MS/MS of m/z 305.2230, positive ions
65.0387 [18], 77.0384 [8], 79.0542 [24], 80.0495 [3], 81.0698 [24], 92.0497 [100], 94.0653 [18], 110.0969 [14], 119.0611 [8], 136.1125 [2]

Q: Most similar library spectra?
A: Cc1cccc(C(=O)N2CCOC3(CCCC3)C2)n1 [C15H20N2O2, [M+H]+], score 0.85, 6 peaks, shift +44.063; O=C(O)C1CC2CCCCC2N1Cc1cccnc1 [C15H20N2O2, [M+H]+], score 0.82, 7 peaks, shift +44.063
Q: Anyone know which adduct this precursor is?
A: [M+H]+
Q: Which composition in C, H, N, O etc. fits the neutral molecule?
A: C18H28N2O2
Q: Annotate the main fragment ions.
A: 119.0611 C7H7N2+, 110.0969 C7H12N+, 94.0653 C6H8N+, 92.0497 C6H6N+, 81.0698 C6H9+, 79.0542 C6H7+, 77.0384 C6H5+, 65.0387 C5H5+
Q: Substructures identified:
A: alcohol; tertiary amine; pyridine
Q: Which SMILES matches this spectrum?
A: OC1(CN(Cc2cccnc2)CC2(O)CCCC2)CCCC1
Q: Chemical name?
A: 1-({[(1-hydroxycyclopentyl)methyl][(pyridin-3-yl)methyl]amino}methyl)cyclopentan-1-ol
Q: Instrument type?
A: Bruker timsTOF Pro 2
Q: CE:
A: 60 eV
Q: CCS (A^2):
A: 172.7
